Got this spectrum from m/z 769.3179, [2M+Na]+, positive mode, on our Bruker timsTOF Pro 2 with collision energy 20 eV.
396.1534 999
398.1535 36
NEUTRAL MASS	373.1636
FORMULA	C17H25F2N3O2S
